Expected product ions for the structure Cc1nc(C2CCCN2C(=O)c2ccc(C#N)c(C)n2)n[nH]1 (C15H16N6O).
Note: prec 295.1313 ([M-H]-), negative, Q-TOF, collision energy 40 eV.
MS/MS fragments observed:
119.047 (14), 121.064 (5), 122.073 (100, C6H8N3-), 134.073 (56, C7H8N3-)
